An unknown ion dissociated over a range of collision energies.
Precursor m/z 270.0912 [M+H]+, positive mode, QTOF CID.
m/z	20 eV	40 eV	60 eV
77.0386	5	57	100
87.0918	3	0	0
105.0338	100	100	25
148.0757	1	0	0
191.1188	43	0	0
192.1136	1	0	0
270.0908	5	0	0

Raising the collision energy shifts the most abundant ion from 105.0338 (C7H5O+) to 77.0386 (C6H5+).
{"fragments": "191.1188 C11H15N2O+; 105.0338 C7H5O+; 77.0386 C6H5+", "formula": "C11H15N3O3S", "smiles": "c1cccc(C(=O)N2CCN(S(N)(=O)=O)CC2)c1"}
